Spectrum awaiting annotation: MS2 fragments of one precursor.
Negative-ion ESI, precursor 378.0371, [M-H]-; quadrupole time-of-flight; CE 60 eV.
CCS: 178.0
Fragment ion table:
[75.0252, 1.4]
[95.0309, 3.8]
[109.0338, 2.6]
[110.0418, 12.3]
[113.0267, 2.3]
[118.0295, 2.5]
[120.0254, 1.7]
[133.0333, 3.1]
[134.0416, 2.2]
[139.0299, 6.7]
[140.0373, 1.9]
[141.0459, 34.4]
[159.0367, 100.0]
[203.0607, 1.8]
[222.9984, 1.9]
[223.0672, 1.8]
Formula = C16H11F2N3O4S
Smiles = c1cc(F)cc(C(=O)O)c1NS(=O)(=O)c1cnn(-c2ccccc2F)c1
Name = 5-fluoro-2-[1-(2-fluorophenyl)-1H-pyrazole-4-sulfonamido]benzoic acid
